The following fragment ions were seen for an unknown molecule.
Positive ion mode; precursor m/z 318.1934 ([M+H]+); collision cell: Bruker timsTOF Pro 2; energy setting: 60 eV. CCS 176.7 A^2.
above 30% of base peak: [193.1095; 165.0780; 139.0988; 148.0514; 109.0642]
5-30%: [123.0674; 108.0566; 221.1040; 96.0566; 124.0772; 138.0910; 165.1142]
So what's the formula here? C16H23N5O2. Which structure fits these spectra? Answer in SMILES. CN(C)c1ncncc1NC(=O)C1CC(=O)N(C2CCCC2)C1. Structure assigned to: 1-cyclopentyl-N-[4-(dimethylamino)pyrimidin-5-yl]-5-oxopyrrolidine-3-carboxamide.
